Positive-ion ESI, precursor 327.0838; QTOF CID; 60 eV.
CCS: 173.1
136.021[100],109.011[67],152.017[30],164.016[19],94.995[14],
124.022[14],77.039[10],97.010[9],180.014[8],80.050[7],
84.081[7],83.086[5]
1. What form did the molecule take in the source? [M+H]+
2. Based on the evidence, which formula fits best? C14H18N2O3S2
3. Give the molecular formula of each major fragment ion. 164.016 C8H6NOS+; 152.017 C7H6NOS+; 136.021 C7H6NS+; 124.022 C6H6NS+; 84.081 C5H10N+; 83.086 C6H11+; 80.050 C5H6N+; 77.039 C6H5+
4. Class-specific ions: 77.039 = phenyl
5. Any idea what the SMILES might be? Cn1c(=O)sc2cc(S(=O)(=O)N3CCCC3(C)C)ccc21
